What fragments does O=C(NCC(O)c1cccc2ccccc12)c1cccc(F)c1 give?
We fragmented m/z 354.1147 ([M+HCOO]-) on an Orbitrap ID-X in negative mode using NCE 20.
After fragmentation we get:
308.108;100, 44.998;9, 180.046;9
